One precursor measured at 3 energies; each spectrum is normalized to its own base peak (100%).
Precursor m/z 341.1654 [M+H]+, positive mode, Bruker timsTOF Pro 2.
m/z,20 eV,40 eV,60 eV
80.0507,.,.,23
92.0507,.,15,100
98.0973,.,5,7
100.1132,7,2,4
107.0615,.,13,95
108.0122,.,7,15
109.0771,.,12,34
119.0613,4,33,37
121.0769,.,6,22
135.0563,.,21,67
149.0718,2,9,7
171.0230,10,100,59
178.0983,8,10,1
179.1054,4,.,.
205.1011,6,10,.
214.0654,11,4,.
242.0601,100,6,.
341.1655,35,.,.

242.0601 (C9H12N3O3S+) is most intense at low collision energy but is overtaken by 92.0507 (C6H6N+) at high collision energy.
Question: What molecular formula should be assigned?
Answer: C15H24N4O3S
Question: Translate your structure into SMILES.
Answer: Cc1ccc(NC(=O)CN(C)S(=O)(=O)N2CCCC(C)C2)nc1
